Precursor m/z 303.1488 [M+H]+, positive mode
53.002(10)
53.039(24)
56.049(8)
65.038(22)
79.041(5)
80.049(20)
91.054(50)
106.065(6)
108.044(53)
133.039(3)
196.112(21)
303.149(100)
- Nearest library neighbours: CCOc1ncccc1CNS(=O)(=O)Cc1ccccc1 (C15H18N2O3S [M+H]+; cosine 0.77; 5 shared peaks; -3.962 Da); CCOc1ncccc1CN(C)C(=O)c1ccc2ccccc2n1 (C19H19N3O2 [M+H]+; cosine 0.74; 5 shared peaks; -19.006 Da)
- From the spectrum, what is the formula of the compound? C20H18N2O
- Groups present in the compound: amide, benzene ring, pyridine
- Output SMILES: O=C(c1cccnc1)N(Cc1ccccc1)Cc1ccccc1
- Name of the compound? N,N-dibenzylpyridine-3-carboxamide
- Which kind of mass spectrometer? Orbitrap ID-X, MSn scans merged into one pseudo-MS2
- CE: NCE 20/40/45/60 merged
